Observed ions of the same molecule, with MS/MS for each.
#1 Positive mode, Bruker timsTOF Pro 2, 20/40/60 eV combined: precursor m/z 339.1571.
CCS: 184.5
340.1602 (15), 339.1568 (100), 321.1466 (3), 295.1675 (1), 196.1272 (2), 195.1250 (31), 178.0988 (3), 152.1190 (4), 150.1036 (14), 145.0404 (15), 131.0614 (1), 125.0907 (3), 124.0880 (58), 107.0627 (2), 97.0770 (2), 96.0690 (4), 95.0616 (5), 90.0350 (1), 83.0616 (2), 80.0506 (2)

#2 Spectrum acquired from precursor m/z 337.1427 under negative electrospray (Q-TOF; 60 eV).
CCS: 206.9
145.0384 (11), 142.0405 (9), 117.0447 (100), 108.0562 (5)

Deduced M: 338.1498 from 339.1571 as [M+H]+; 338.1500 from 337.1427 as [M-H]-.
Neutral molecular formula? C17H18N6O2. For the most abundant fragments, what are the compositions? from the [M+H]+ precursor, 195.1250 C9H15N4O+, 150.1036 C8H12N3+, 145.0404 C8H5N2O+, 124.0880 C6H10N3+, 95.0616 C5H7N2+. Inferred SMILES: Cc1cc(N2CCC(NC(=O)c3n[nH]c4ccccc34)C2=O)n(C)n1.
